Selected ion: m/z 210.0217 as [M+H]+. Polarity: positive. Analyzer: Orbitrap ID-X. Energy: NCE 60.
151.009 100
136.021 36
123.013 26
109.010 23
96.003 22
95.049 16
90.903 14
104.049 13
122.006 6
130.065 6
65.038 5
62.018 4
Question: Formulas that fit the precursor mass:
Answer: C9H7NO3S (-1.2 ppm), C7HF2N5O (-2.4 ppm), C6H5F2NO5 (+4.0 ppm); 4 CHNOPSFCl formulas within 5 ppm
Question: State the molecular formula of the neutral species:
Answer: C9H7NO3S
Question: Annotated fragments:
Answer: 151.009 C7H5NOS+; 136.021 C7H6NS+; 123.013 C6H5NS+; 122.006 C6H4NS+
